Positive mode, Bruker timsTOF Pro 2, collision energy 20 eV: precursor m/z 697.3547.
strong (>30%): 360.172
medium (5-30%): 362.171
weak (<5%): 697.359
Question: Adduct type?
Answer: [2M+Na]+
Question: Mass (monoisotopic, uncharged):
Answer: 337.1824
Question: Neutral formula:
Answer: C17H27N3O2S
